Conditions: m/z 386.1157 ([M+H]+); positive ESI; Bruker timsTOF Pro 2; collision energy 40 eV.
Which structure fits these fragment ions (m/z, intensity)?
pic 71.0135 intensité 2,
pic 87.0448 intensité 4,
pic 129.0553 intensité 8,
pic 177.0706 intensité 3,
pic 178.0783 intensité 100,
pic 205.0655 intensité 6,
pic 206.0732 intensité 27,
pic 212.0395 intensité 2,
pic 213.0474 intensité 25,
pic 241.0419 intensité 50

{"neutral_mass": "385.1081", "precursor_ion": "C21H21ClNO4+", "fragments": "241.0419 C15H10ClO+; 213.0474 C14H10Cl+; 178.0783 C14H10+", "formula": "C21H20ClNO4", "rdbe": "12", "groups": "amide, benzene ring, furan, aryl chloride", "smiles": "O=C(CC1OCCCO1)NCc1oc2ccc(Cl)cc2c1-c1ccccc1", "name": "N-[(5-chloro-3-phenyl-1-benzofuran-2-yl)methyl]-2-(1,3-dioxan-2-yl)acetamide"}
